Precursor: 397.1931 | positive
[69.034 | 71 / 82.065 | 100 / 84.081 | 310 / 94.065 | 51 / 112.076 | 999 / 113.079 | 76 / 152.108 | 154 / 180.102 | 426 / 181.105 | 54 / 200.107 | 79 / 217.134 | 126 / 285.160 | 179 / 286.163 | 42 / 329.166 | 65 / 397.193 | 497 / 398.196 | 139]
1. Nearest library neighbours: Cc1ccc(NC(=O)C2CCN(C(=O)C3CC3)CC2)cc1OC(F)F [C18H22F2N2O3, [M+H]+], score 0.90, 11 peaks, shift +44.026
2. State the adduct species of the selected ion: [M+H]+
3. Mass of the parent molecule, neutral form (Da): 396.1849
4. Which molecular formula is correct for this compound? C23H25FN2O3
5. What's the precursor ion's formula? C23H26FN2O3+
6. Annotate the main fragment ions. 285.160 C17H21N2O2+, 217.134 C13H17N2O+, 200.107 C13H14NO+, 152.108 C9H14NO+, 112.076 C6H10NO+, 84.081 C5H10N+, 82.065 C5H8N+, 69.034 C4H5O+
7. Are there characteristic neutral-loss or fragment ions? 84.081 = tetrahydropyridinium (piperidine type)
8. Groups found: amide; benzene ring; piperidine; aryl fluoride
9. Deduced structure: c1cc(COc2cccc(F)c2)cc(NC(=O)C2CCN(C(=O)C3CC3)CC2)c1
10. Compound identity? 1-cyclopropanecarbonyl-N-{3-[(3-fluorophenoxy)methyl]phenyl}piperidine-4-carboxamide
11. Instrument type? Bruker timsTOF Pro 2
12. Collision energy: stepped 20/40/60 eV
13. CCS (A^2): 189.2
